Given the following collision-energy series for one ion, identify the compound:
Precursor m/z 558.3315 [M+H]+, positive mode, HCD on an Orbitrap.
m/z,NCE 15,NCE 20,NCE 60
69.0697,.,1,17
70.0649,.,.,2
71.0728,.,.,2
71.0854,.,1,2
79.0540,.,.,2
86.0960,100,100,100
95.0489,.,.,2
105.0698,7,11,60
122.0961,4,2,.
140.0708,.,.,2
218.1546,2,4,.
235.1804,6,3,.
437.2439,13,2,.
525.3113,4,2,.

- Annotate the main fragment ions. 437.2439 C26H33N2O4+; 105.0698 C8H9+; 86.0960 C5H12N+; 69.0697 C5H9+
- Formula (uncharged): C34H43N3O4
- Structure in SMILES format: Cc1cc(CCCC(CC(=O)NO)C(=O)NC(C(=O)NC(C)c2ccccc2)C(C)(C)C)ccc1-c1ccccc1
